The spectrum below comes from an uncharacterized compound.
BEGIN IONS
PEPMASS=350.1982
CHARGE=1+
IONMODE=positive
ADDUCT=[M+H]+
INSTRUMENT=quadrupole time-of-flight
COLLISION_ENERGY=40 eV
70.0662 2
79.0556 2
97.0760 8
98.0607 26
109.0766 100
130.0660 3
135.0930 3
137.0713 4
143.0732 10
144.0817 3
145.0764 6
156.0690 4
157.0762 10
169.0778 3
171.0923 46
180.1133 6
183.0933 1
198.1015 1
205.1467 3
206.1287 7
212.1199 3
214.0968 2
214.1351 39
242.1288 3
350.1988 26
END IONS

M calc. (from [M+H]+): 350.1982 - 1.0073 = 349.1909 Da
Filtering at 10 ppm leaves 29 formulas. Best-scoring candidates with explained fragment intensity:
C17H24FN5O2 -1.4 ppm, 100%
C20H23N5O +1.9 ppm, 100%
C18H28N3O2P -2.8 ppm, 100%
Result: C20H23N5O (+1.9 ppm, RDBE 12). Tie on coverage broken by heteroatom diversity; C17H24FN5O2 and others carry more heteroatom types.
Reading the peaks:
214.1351 C13H16N3+, loss of C7H8N2O
171.0923 C11H11N2+, loss of C9H13N3O
157.0762 C10H9N2+, loss of C10H15N3O
109.0766 C6H9N2+, loss of C14H15N3O
98.0607 C5H8NO+, loss of C15H16N4
Best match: Cc1cc(C)n(CC(=O)N2CCN(c3ccnc4ccccc34)CC2)n1 [C20H23N5O]
